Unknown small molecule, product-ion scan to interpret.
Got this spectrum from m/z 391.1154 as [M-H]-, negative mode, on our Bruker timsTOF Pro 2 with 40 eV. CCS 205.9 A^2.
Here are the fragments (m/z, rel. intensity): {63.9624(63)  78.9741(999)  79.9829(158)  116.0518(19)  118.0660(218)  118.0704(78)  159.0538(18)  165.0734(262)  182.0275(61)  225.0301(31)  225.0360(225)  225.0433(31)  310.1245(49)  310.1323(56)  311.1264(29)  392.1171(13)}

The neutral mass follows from [M-H]- as 391.1154 + 1.0073 = 392.1227 Da.
Mass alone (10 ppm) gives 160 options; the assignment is C19H24N2O3S2, error -0.4 ppm, RDBE 9.
So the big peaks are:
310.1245 C19H20NOS-, loss of H3NO2S
182.0275 C8H8NO2S-, loss of C11H15NOS
165.0734 C10H13S-, loss of C9H10N2O3S
118.0660 C8H8N-, loss of C11H15NO3S2
79.9829 H2NO2S-, loss of C19H21NOS
78.9741 HNO2S-, loss of C19H22NOS
63.9624 O2S-, loss of C19H23N2OS
Structural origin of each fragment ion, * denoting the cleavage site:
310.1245 *Cc1ccc(CNC(=O)c2cc3c(s2)CCCCCC3)cc1
182.0275 *Cc1ccc(CS(N)(=O)=O)cc1
165.0734 *c1cc2c(s1)CCCCCC2
118.0660 *Cc1ccc(CN*)cc1
Everything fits NS(=O)(=O)Cc1ccc(CNC(=O)c2cc3c(s2)CCCCCC3)cc1, a C19H24N2O3S2 molecule.
